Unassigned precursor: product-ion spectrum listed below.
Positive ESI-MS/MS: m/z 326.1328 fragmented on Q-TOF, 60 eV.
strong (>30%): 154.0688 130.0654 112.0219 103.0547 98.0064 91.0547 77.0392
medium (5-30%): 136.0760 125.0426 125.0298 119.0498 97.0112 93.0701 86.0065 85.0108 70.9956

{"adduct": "[M+H]+", "neutral_mass": "325.1249", "precursor_ion": "C18H20N3OS+", "fragments": "154.0688 C8H12NS+; 112.0219 C5H6NS+; 103.0547 C8H7+; 98.0064 C4H4NS+; 91.0547 C7H7+", "diagnostic_ions": "91.0547 = benzyl/tropylium; 77.0392 = phenyl", "formula": "C18H19N3OS", "rdbe": "11", "groups": "amide, nitrile, benzene ring, thiazole", "smiles": "CC(NC(=O)c1scnc1C1CCCC1)c1ccc(C#N)cc1"}
